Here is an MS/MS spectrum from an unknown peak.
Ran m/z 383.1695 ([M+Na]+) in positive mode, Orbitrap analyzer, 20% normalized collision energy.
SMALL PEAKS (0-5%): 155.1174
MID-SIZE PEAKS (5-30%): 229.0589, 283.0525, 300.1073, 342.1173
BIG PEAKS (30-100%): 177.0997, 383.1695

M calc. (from [M+Na]+): 383.1695 - 22.9892 = 360.1803 Da
Formula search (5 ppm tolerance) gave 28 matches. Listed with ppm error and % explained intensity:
C18H24N4O4 +1.5 ppm, 63%
C16H26F2N4OS +2.1 ppm, 63%
C14H31F2N2O2PS -2.5 ppm, 63%
C13H25ClN8O2 +3.8 ppm, 56%
Equal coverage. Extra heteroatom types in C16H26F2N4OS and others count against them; C18H24N4O4 stands (+1.5 ppm, RDBE 9).
Fragment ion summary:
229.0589 C10H10N2NaO3+, loss of C8H14N2O
177.0997 C8H14N2NaO+, loss of C10H10N2O3
155.1174 C8H15N2O+, loss of C10H9N2NaO3
Structural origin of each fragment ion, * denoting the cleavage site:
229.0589 *C(=O)NCc1cccc(OCC(N)=O)c1
177.0997 *N1CCCC1C(=O)NC1CC1
155.1174 *N1CCCC1C(=O)NC1CC1
ID: c1c(CNC(=O)N2CCCC2C(=O)NC2CC2)cccc1OCC(N)=O  FORMULA: C18H24N4O4
